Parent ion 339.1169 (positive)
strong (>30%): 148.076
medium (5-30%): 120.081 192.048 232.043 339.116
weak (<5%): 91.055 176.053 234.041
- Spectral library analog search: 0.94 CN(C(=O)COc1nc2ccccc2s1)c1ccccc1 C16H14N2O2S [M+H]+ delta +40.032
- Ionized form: [M+H]+
- MolecularFormula: C19H18N2O2S
- Peak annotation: 232.043 C12H10NO2S+, 148.076 C9H10NO+, 120.081 C8H10N+
- double_bond_equivalents: 12
- What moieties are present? amide, benzene ring, thiazole
- Candidate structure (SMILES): Cc1ccc(-c2csc(=O)n2CC(=O)N(C)c2ccccc2)cc1
- MS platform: Bruker timsTOF Pro 2
- Energy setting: 20 eV
- CCS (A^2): 182.8
